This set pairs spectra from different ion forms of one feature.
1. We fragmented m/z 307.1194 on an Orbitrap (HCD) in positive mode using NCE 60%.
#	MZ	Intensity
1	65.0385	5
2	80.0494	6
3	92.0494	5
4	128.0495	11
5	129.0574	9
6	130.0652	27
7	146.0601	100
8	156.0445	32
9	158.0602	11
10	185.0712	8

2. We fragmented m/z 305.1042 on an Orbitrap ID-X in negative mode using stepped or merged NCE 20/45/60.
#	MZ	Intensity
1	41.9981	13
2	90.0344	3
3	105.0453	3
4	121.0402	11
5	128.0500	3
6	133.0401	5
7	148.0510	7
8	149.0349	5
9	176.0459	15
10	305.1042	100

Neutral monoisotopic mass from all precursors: 306.1121 from 307.1194 as [M+H]+, 306.1115 from 305.1042 as [M-H]-.
{"formula": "C17H14N4O2", "fragments": "from the [M-H]- precursor, 176.0459 C8H6N3O2-, 148.0510 C7H6N3O-, 133.0401 C7H5N2O-, 121.0402 C6H5N2O-, 41.9981 CNO-", "smiles": "c1ccc2cncc(C(=O)N3CCc4c(nc[nH]c4=O)C3)c2c1"}
